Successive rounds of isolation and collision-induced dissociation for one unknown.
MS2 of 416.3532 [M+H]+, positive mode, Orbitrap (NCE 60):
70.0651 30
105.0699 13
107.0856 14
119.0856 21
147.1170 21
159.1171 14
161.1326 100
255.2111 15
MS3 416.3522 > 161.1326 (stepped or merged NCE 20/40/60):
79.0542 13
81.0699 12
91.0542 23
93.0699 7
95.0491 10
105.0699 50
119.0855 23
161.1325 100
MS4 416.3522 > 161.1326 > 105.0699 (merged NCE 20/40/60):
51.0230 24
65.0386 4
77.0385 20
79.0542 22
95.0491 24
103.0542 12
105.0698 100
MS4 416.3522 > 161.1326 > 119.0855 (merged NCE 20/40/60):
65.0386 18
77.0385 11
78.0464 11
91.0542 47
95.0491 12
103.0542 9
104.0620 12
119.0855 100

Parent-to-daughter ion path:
C27H46NO2+ -(C15H29NO2)-> C12H17+ -(C4H8)-> C8H9+
C27H46NO2+ -(C15H29NO2)-> C12H17+ -(C3H6)-> C9H11+
Which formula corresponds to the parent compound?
C27H45NO2
Known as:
Tomatidine
What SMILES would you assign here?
CC1CCC2(NC1)OC1CC3C4CCC5CC(O)CCC5(C)C4CCC3(C)C1C2C
From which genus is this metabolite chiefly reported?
Solanum
